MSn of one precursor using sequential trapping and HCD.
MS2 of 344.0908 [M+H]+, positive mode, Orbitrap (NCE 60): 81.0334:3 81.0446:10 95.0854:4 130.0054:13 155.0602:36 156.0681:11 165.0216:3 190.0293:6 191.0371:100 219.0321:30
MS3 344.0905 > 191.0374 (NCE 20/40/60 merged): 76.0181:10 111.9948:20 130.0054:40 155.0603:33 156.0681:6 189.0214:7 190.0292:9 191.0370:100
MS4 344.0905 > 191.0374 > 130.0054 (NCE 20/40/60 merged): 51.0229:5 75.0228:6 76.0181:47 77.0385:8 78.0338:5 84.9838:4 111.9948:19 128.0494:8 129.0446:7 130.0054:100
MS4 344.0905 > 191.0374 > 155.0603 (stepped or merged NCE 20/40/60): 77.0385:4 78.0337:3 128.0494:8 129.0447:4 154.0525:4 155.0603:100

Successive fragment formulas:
C16H15ClN5O2+ -(C6H7N3O2)-> C10H8ClN2+ -(ClH)-> C10H7N2+
Which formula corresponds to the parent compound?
C16H14ClN5O2
Canonical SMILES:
O=C(Cn1cccn1)N1CCc2nc3ccc(Cl)cn3c(=O)c2C1
